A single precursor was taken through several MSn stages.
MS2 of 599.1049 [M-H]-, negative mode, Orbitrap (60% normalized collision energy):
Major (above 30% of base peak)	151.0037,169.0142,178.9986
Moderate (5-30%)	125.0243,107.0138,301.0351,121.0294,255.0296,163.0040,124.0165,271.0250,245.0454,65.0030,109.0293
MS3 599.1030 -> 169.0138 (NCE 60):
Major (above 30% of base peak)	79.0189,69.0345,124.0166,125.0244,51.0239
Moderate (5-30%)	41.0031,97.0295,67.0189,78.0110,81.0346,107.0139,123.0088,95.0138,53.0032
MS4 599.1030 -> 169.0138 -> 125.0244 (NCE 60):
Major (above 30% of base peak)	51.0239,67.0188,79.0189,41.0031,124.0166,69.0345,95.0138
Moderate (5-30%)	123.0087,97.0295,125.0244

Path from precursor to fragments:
C28H23O15- -(C21H18O10)-> C7H5O5- -(CO2)-> C6H5O3-
Formula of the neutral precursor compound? C28H24O15
Compound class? Flavonoids / Flavonoid glycosides
Resolved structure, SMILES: CC1OC(Oc2c(-c3ccc(O)c(O)c3)oc3cc(O)cc(O)c3c2=O)C(O)C(OC(=O)c2cc(O)c(O)c(O)c2)C1O
What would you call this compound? 3''-Galloylquercitrin
